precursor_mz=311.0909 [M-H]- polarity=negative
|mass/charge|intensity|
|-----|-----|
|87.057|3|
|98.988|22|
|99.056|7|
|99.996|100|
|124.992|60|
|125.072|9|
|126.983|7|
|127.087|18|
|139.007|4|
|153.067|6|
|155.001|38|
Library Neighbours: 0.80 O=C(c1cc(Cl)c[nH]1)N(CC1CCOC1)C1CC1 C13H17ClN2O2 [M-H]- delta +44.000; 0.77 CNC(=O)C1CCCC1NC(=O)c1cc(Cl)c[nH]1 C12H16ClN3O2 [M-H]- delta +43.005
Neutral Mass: 312.0989
Formula: C13H17ClN4O3
Smiles: C1CCC(C(=O)NC)N1C(=O)CNC(=O)c1cc(Cl)c[nH]1
Name: 4-chloro-N-{2-[2-(methylcarbamoyl)pyrrolidin-1-yl]-2-oxoethyl}-1H-pyrrole-2-carboxamide
Instrument: Bruker timsTOF Pro 2
Collision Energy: 60 eV
Ccs: 170.4
